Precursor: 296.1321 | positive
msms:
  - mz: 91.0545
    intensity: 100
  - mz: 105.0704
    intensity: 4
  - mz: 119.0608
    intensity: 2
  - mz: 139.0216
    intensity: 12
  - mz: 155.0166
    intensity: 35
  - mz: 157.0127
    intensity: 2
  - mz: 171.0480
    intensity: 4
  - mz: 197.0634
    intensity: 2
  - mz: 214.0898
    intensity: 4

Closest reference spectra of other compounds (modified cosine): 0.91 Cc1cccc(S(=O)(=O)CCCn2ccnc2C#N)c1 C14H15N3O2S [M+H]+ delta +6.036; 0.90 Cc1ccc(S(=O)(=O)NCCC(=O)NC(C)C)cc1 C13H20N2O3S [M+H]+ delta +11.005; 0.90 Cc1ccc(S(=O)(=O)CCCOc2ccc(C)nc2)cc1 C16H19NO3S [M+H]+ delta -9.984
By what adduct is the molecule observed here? [M+H]+
Formula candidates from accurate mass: C15H19ClFN3 (-1.1 ppm), C12H22FNO4S (-1.8 ppm), C15H21NO3S (+2.1 ppm), C10H22ClN5OS (+5.0 ppm), C14H24Cl2FN (-7.3 ppm); 20 CHNOPSFCl formulas within 10 ppm
Which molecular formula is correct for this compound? C15H21NO3S
Note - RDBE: 6
Output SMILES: Cc1ccc(S(=O)(=O)CC(C)NC(=O)CC2CC2)cc1
Instrument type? Bruker timsTOF Pro 2
Collision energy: 40 eV
CCS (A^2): 167.9
